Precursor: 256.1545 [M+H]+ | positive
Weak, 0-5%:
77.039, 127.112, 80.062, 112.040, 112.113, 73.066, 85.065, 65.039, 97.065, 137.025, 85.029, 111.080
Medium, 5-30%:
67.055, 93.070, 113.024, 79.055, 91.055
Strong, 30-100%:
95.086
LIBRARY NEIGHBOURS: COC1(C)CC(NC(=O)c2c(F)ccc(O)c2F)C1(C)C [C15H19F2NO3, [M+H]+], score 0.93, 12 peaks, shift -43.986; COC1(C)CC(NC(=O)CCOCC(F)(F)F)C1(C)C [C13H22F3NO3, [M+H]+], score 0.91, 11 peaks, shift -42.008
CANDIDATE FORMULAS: C13H21NO4 (+0.6 ppm), C11H23F2NOS (+1.5 ppm), C8H22ClN5O2 (+4.0 ppm), C7H22N5O3P (+4.7 ppm), C14H22FNS (+6.0 ppm); 8 CHNOPSFCl formulas within 10 ppm
FORMULA: C13H21NO4
PRECURSOR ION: C13H22NO4+
SMILES: COC1(C)CC(NC(=O)C2CC2C(=O)O)C1(C)C
INSTRUMENT: Bruker timsTOF Pro 2
COLLISION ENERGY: 40 eV
CCS: 164.5
